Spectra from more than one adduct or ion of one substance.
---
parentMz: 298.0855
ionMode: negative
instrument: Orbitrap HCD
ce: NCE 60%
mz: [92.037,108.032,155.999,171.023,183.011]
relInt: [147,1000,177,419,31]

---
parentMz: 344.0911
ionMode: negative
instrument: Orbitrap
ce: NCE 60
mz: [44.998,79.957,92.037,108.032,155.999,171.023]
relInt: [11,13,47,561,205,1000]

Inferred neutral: 299.0928 from 298.0855 as [M-H]-; 299.0929 from 344.0911 as [M+HCOO]-
So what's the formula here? C12H17N3O4S
Annotate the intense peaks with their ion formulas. from the [M-H]- precursor, 171.023 C6H7N2O2S-; 155.999 C5H4N2O2S-; 108.032 C5H4N2O-; 92.037 C5H4N2-
Give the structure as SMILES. CS(=O)(=O)c1ccc(NC(=O)NC2CCOCC2)cn1
